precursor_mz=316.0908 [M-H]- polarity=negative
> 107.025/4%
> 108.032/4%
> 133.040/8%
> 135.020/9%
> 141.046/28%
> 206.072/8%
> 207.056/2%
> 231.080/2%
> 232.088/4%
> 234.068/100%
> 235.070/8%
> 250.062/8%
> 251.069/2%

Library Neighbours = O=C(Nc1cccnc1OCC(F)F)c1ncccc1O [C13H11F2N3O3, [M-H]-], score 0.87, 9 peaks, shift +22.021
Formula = C16H13F2N3O2
Fragments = 250.062 C14H8N3O2-; 206.072 C13H8N3-; 141.046 C9H5N2-; 135.020 C6H3N2O2-; 133.040 C7H5N2O-
Groups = amide, benzene ring, pyridine, indole
Smiles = c1(OCC(F)F)ncccc1NC(=O)c1cccc2cc[nH]c12
Name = N-[2-(2,2-difluoroethoxy)pyridin-3-yl]-1H-indole-7-carboxamide
Instrument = Bruker timsTOF Pro 2
Collision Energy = 40 eV
Ccs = 166.2
